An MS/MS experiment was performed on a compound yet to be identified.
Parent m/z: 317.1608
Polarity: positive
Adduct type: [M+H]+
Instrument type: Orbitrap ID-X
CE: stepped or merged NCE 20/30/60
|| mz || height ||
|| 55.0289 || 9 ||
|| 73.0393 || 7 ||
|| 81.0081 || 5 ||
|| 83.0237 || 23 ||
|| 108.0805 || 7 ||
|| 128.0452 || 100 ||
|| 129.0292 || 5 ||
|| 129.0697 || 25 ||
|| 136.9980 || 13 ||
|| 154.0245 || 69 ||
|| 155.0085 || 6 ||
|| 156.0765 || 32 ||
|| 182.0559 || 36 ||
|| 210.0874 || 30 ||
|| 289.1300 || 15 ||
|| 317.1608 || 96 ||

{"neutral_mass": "316.1535", "precursor_ion": "C16H21N4O3+", "fragments": "210.0874 C9H12N3O3+; 182.0559 C7H8N3O3+; 156.0765 C6H10N3O2+", "formula": "C16H20N4O3", "rdbe": "9", "groups": "urea, benzene ring, pyrimidine", "smiles": "CCOc1ncc(NC(=O)Nc2ccccc2C)c(OCC)n1"}
